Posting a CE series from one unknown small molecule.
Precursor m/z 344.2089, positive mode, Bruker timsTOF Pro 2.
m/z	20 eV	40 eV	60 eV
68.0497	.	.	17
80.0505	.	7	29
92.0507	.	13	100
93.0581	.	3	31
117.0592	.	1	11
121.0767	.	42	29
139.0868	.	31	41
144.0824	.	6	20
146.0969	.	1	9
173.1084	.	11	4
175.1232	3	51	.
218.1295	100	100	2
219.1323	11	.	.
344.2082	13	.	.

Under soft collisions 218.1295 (C12H16N3O+) leads; under hard collisions 92.0507 (C6H6N+) leads.
ADDUCT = [M+H]+
FRAGMENTS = 218.1295 C12H16N3O+; 175.1232 C11H15N2+; 173.1084 C11H13N2+; 144.0824 C10H10N+; 139.0868 C7H11N2O+; 121.0767 C7H9N2+; 117.0592 C8H7N+; 93.0581 C6H7N+
FORMULA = C18H25N5O2
SMILES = Cc1noc(C)c1CNC(=O)NC1CCN(Cc2ccccn2)CC1
